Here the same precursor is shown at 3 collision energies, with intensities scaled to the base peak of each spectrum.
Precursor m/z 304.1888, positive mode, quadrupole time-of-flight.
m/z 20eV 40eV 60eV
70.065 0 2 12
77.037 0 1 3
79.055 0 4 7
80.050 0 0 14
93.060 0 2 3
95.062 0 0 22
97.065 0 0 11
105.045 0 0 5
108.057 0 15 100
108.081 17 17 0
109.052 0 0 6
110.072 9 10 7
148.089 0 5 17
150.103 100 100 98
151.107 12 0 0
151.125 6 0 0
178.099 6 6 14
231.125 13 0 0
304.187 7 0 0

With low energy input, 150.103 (C8H12N3+) is the prominent product ion; with high energy input, 108.057 (C5H6N3+) is.
PRECURSOR_TYPE:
[M+H]+
Write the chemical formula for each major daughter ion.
178.099 C9H12N3O+, 150.103 C8H12N3+, 148.089 C8H10N3+, 108.057 C5H6N3+, 95.062 C5H7N2+, 80.050 C5H6N+, 70.065 C4H8N+
Which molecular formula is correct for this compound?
C14H21N7O
Give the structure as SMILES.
CCNCc1cn(C2CCCN(c3cnn(C)c3)C2=O)nn1
